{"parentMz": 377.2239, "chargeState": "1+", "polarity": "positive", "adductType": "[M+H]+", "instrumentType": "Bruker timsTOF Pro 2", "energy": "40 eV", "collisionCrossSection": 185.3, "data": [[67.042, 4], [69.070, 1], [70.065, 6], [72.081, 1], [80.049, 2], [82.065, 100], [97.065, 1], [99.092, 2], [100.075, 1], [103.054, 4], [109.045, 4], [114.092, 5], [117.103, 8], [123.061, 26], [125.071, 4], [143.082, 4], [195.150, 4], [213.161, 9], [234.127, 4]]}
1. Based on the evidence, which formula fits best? C21H29FN2O3
2. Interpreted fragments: 213.161 C11H21N2O2+; 123.061 C8H8F+; 82.065 C5H8N+
3. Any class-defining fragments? 109.045 = fluorobenzyl; 70.065 = pyrrolinium (proline/pyrrolidine immonium)
4. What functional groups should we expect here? amide; alcohol; benzene ring; pyrrolidine; aryl fluoride
5. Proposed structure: CC(CC(=O)N1CCC(O)(CNC(=O)CC2(C)CC2)C1)c1cccc(F)c1
